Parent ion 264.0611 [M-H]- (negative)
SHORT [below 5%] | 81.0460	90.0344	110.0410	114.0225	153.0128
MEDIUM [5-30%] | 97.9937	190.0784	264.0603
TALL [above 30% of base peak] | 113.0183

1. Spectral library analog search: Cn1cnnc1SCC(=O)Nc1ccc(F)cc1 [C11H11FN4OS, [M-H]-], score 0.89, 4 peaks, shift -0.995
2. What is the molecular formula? C12H12FN3OS
3. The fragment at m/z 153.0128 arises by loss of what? C6H6FN
4. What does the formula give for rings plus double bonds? 8
5. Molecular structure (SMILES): c1cc(F)cc(NC(=O)CSc2nccn2C)c1
6. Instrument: Bruker timsTOF Pro 2
7. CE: stepped 20/40/60 eV
8. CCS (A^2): 157.0
